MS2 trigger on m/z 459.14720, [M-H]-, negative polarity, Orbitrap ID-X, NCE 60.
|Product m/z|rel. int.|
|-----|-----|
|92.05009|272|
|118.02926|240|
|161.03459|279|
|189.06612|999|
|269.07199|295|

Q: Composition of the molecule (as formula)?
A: C25H21FN4O4
Q: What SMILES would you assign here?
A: CCn1c(=O)[nH]c2cc(C(=O)Nc3ccc(C(=O)NCc4ccc(F)cc4)cc3)ccc2c1=O
